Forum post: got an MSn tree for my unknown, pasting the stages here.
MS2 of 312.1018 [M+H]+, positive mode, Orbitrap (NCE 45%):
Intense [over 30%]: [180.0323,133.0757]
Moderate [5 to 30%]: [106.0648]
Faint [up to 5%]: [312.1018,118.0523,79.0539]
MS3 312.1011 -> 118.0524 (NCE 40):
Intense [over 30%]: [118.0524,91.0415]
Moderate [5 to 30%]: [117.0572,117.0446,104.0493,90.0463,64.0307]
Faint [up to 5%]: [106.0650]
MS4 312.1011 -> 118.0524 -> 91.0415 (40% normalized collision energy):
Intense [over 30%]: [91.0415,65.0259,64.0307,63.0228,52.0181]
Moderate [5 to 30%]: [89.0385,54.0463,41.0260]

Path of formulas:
C16H15ClN5+ -(C9H9ClN3)-> C7H6N2+ -(CHN)-> C6H5N+
Q: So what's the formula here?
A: C16H14ClN5
Q: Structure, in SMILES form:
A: C1CC2c3cn[nH]c3CC1N2c1ncnc2ccc(Cl)cc12
